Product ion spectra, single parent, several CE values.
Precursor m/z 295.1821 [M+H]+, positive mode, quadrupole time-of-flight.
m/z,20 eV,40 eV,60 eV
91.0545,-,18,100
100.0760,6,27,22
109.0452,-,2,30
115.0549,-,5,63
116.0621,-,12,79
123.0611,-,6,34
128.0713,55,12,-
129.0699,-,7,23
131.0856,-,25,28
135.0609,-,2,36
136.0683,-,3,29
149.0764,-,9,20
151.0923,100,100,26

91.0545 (C7H7+) becomes the base peak at high energy, while 151.0923 (C10H12F+) holds that role at low energy.
{"fragments": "151.0923 C10H12F+, 149.0764 C10H10F+, 136.0683 C9H9F+, 135.0609 C9H8F+, 131.0856 C10H11+, 129.0699 C10H9+, 128.0713 C6H10NO2+, 123.0611 C8H8F+", "formula": "C16H23FN2O2", "name": "N'-[1-(4-fluoro-3,5-dimethylphenyl)ethyl]-N-methylpentanediamide", "smiles": "CNC(=O)CCCC(=O)NC(C)c1cc(C)c(F)c(C)c1"}
